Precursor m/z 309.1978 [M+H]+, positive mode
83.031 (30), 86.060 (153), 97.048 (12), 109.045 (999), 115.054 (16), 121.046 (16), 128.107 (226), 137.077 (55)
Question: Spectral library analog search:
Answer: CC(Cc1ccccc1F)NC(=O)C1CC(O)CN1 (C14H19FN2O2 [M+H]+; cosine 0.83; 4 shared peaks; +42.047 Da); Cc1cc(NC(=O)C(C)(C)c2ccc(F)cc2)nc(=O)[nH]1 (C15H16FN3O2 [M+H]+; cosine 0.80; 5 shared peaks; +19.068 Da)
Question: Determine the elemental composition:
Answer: C17H25FN2O2
Question: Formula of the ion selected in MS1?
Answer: C17H26FN2O2+
Question: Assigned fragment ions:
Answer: 137.077 C9H10F+, 128.107 C7H14NO+, 109.045 C7H6F+, 86.060 C4H8NO+
Question: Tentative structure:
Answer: c1cc(F)ccc1C(C)(C)NC(=O)CCCC(=O)NCCC
Question: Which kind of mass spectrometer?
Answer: Bruker timsTOF Pro 2
Question: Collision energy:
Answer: 60 eV
Question: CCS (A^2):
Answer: 179.2
